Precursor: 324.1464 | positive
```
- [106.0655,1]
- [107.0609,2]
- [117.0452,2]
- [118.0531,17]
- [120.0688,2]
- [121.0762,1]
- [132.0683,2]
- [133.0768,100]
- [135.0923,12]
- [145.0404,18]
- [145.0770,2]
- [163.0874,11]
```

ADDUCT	[M+H]+
FORMULA	C17H17N5O2
FRAGMENTS	163.0874 C9H11N2O+, 145.0404 C8H5N2O+, 135.0923 C8H11N2+, 133.0768 C8H9N2+, 118.0531 C7H6N2+
GROUPS	amide, benzene ring, pyrazole, pyrimidine
SMILES	O=C(NC1(c2ncccn2)CCOCC1)c1n[nH]c2ccccc12
INSTRUMENT	Bruker timsTOF Pro 2
COLLISION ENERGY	40 eV
